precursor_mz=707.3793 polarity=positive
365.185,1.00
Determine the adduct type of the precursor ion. [2M+Na]+
Suggest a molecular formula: C20H26N2O3
MS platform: Bruker timsTOF Pro 2
Energy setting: 60 eV
Collision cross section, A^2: 268.2
